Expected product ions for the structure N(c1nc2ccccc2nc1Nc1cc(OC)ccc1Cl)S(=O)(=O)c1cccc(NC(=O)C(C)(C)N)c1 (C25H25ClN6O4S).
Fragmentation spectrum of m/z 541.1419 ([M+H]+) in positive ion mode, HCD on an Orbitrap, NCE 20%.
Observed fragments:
[[58.065,100] "C3H8N+",[264.101,3],[265.109,6] "C15H13N4O+",[300.078,5],[456.089,18] "C21H19ClN5O3S+",[541.142,20] "C25H26ClN6O4S+"]
